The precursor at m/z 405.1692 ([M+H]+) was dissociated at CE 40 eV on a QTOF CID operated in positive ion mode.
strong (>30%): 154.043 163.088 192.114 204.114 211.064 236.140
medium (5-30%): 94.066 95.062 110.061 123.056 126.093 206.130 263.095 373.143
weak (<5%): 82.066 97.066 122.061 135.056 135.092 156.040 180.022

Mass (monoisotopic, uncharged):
404.1615
Provide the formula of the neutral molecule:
C20H25ClN4O3
Peak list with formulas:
263.095 C14H16ClN2O+; 236.140 C12H18N3O2+; 211.064 C10H12ClN2O+; 204.114 C11H14N3O+; 154.043 C8H9ClN+; 110.061 C6H8NO+; 95.062 C5H7N2+; 94.066 C6H8N+
Putative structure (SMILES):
COC1(c2nc(C3CC3)no2)CCN(CC(=O)Nc2cccc(Cl)c2C)CC1
